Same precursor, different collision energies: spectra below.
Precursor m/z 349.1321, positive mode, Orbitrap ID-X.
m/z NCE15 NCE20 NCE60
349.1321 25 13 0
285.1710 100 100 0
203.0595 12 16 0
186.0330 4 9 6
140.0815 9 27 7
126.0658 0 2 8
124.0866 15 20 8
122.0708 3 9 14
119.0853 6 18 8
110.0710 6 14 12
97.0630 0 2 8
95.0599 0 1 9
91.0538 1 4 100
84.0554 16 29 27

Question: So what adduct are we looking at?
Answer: [M+H]+
Question: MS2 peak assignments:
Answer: 203.0595 C6H11N4O2S+; 119.0853 C9H11+; 91.0538 C7H7+; 84.0554 C3H6N3+
Question: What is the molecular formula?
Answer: C16H20N4O3S
Question: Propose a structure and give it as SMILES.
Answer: CCC(C(=O)N1CC(S(=O)(=O)c2nncn2C)C1)c1ccccc1
